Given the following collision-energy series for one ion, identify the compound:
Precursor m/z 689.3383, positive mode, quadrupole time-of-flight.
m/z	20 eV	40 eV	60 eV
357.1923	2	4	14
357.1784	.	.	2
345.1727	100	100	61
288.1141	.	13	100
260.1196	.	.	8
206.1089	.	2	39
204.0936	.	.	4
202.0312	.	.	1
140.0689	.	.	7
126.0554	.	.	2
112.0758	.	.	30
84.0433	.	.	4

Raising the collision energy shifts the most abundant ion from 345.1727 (C18H22FN4O2+) to 288.1141 (C15H15FN3O2+).
Adduct: [2M+H]+
Fragments: 345.1727 C18H22FN4O2+; 288.1141 C15H15FN3O2+; 206.1089 C11H13FN3+; 112.0758 C6H10NO+
Formula: C18H21FN4O2
Smiles: Fc1cc(C#N)ccc1N1CCN(C(=O)C2CC(=O)N(CC)C2)CC1
